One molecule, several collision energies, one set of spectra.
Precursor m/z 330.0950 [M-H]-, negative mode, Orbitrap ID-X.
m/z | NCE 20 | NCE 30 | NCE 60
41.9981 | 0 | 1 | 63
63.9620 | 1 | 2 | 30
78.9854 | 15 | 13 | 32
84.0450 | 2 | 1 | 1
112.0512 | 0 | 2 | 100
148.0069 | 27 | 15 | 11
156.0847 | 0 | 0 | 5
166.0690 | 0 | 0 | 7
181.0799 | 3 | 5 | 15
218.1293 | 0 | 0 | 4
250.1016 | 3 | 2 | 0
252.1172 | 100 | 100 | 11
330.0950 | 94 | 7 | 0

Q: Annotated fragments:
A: 252.1172 C12H18N3OS-, 181.0799 C9H13N2S-, 148.0069 C4H6NO3S-, 78.9854 CH3O2S-, 63.9620 O2S-, 41.9981 CNO-
Q: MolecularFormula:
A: C13H21N3O3S2
Q: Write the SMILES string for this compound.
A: CCC1CCc2nc(NC(=O)CN(C)S(C)(=O)=O)sc2C1
